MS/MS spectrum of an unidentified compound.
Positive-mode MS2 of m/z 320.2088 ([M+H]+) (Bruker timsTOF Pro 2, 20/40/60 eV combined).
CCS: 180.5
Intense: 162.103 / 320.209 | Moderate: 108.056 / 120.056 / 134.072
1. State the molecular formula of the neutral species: C16H25N5O2
2. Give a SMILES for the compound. N(C(=O)CNCC1CCCN1c1cccnn1)C1CCOCC1
